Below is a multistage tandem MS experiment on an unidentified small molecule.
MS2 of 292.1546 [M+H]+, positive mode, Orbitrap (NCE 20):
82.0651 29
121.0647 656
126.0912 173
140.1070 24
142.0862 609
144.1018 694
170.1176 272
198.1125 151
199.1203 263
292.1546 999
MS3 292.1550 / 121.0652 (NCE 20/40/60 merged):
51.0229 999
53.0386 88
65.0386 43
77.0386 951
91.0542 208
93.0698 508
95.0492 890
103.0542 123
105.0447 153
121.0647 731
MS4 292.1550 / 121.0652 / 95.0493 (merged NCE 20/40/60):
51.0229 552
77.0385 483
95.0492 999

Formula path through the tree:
C16H22NO4+, minus C8H13NO3 gives C8H9O+, minus C2H2 gives C6H7O+
FORMULA	C16H21NO4
SMILES	CC(Oc1ccccc1)C(=O)N1CCC(CC(=O)O)CC1
